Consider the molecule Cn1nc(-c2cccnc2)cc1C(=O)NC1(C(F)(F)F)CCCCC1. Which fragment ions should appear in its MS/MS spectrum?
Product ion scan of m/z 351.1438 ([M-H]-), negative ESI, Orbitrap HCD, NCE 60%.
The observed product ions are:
158.072 3
103.030 18
68.995 58
54.034 100
52.019 4
